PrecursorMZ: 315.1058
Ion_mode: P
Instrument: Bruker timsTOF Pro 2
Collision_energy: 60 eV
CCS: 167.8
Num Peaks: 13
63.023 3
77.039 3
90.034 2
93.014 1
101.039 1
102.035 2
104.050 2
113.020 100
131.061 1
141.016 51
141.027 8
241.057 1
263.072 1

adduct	[M+H]+
formula	C16H12F2N4O
precursor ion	C16H13F2N4O+
smiles	c1cccc(NC(=O)c2cc(F)ccc2F)c1-c1nncn1C
